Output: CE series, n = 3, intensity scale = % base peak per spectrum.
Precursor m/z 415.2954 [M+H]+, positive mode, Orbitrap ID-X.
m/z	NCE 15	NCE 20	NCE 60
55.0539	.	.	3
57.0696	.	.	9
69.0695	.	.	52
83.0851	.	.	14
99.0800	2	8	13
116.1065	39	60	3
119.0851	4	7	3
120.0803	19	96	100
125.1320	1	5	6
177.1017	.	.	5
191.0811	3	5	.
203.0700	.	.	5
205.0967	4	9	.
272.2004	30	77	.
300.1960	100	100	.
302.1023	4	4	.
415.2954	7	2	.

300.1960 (C19H26NO2+) rules the low-energy spectrum, and 120.0803 (C8H10N+) rules the high-energy one.
Question: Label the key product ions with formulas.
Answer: 300.1960 C19H26NO2+; 272.2004 C18H26NO+; 120.0803 C8H10N+; 116.1065 C6H14NO+; 99.0800 C6H11O+; 83.0851 C6H11+; 69.0695 C5H9+
Question: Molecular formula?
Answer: C25H38N2O3
Question: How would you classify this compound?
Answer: Carboxylic acids and derivatives
Question: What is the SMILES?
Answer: CC(C)C1CCC(C(=O)NC(Cc2ccccc2)C(=O)NCC2CCOCC2)CC1
